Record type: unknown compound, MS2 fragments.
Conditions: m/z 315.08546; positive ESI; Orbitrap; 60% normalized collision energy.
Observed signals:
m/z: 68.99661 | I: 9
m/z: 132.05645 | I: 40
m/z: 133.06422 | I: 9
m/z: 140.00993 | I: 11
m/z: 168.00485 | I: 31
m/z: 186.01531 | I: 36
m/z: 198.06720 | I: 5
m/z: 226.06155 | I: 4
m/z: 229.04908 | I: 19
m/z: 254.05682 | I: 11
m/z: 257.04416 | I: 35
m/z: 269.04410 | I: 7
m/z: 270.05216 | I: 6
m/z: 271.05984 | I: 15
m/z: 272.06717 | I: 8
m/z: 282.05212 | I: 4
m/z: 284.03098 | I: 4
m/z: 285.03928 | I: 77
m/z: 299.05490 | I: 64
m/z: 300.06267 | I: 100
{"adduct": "[M+H]+", "formula": "C17H14O6", "name": "Irisolidone", "smiles": "COc1ccc(-c2coc3cc(O)c(OC)c(O)c3c2=O)cc1", "reported_from": "Pueraria montana, Iris tingitana, Wisteria brachybotrys, among others"}
